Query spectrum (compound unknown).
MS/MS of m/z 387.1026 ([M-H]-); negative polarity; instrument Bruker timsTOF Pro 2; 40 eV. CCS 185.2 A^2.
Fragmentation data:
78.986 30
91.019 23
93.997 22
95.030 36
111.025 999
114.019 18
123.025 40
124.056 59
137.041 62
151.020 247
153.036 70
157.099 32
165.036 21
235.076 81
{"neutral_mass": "388.1104", "fragments": "235.076 C8H15N2O4S-, 153.036 C8H6FO2-, 151.020 C8H4FO2-, 137.041 C8H6FO-, 124.056 C7H7FN-, 123.025 C7H4FO-, 111.025 C6H4FO-, 95.030 C6H4F-", "formula": "C16H21FN2O6S", "rdbe": "7", "smiles": "CS(=O)(=O)N1CCC(N(CC(=O)O)C(=O)COc2ccc(F)cc2)CC1"}
